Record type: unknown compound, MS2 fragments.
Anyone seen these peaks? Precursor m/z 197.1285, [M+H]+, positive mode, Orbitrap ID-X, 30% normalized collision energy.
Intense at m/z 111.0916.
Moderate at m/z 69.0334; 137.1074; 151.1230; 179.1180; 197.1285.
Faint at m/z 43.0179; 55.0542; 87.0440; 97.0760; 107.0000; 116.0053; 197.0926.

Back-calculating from [M+H]+, 197.1285 - 1.0073 yields a neutral mass of 196.1212 Da.
5 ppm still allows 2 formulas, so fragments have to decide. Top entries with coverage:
C10H16N2O2 +0.2 ppm, 97%
C5H17ClN6 +4.6 ppm, 0%
Alternative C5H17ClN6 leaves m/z 111.0916 unexplained; C10H16N2O2 annotates it as C6H11N2+.
We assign C10H16N2O2, which fits the MS/MS peaks best (+0.2 ppm; RDBE = 4).
Top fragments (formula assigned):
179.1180 C10H15N2O+, loss of water (H2O)
151.1230 C9H15N2+, loss of formic acid (or H2O + CO) (CH2O2)
137.1074 C8H13N2+, loss of acetic acid (C2H4O2)
111.0916 C6H11N2+, loss of C4H6O2
87.0440 C4H7O2+, loss of C6H10N2
69.0334 C4H5O+, loss of C6H12N2O
43.0179 C2H3O+, loss of C8H14N2O
Fragment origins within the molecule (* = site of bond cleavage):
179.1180 *C(=O)CC(C)n1nc(C)c(C)c1C
151.1230 *CC(C)n1nc(C)c(C)c1C
137.1074 *C(C)n1nc(C)c(C)c1C
111.0916 *n1nc(C)c(C)c1C
ID: Cc1nn(C(C)CC(=O)O)c(C)c1C  FORMULA: C10H16N2O2
